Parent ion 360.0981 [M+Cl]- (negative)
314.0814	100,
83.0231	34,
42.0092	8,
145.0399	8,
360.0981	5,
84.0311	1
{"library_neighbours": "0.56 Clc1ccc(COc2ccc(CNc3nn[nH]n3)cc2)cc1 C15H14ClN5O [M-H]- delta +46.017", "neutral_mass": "325.1283", "formula": "C15H23N3OS2", "precursor_ion": "C15H23ClN3OS2-", "smiles": "C1CN(C2CCSC2)CCC1CNC(=O)Nc1cccs1", "instrument": "Orbitrap ID-X", "collision_energy": "NCE 15/20/60 merged"}
